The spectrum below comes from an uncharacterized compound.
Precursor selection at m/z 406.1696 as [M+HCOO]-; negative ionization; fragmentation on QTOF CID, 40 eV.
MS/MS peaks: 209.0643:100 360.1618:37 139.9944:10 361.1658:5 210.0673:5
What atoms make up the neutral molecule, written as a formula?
C20H27NO3S
In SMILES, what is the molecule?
O=C(NCC1(C2CC2)CCC1)c1ccc(S(=O)(=O)C2CCCC2)cc1
